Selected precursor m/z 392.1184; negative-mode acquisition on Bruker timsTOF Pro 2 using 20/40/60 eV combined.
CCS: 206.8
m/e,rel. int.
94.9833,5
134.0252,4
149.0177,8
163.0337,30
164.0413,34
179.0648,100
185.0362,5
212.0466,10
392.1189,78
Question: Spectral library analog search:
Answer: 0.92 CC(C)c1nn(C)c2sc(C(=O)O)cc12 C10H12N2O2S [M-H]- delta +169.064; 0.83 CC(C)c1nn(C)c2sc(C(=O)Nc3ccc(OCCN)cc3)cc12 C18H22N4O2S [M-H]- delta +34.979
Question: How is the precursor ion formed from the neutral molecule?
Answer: [M-H]-
Question: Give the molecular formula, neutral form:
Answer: C20H19N5O2S
Question: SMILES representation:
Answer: CC(C)c1nn(C)c2sc(C(=O)Nc3cccc(Oc4cccnn4)c3)cc12
